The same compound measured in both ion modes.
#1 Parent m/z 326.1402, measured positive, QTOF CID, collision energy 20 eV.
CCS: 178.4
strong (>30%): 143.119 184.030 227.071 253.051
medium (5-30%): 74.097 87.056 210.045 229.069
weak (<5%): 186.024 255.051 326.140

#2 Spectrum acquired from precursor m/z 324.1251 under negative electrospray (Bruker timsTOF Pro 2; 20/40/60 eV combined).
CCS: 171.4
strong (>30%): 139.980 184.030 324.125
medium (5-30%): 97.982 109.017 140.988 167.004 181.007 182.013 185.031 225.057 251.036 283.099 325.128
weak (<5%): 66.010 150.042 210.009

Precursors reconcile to 325.1329 from 326.1402 as [M+H]+, 325.1324 from 324.1251 as [M-H]-.
Formula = C12H19N7O2S
Fragments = from the [M+H]+ precursor, 253.051 C8H9N6O2S+; 227.071 C7H11N6OS+; 184.030 C5H6N5OS+; 143.119 C7H15N2O+; 87.056 C3H7N2O+
Smiles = Cc1nn2c(SCCNC(=O)NC(C)(C)C)nnc2nc1O
